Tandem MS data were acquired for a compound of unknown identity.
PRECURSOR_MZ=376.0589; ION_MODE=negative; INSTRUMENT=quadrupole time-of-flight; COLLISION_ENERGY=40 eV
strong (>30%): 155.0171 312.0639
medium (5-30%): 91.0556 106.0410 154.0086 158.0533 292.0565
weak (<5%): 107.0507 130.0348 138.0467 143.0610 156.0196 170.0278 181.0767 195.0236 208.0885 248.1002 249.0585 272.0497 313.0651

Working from [M-H]-: M = 376.0589 + 1.0073 = 377.0662 Da.
Of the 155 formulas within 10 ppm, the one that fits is C14H14F3N3O4S (+1.2 ppm, RDBE 8).
With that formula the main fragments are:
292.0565 C13H11FN3O2S-, loss of CH2F2O2
158.0533 C6H6F2N3-, loss of C8H7FO4S
155.0171 C7H7O2S-, loss of C7H6F3N3O2
106.0410 C5H4N3-, loss of C9H9F3O4S
91.0556 C7H7-, loss of C7H6F3N3O4S
Correct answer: C(n1nc(NS(=O)(=O)c2ccc(C(=O)O)c(C)c2)cc1C)C(F)(F)F with formula C14H14F3N3O4S
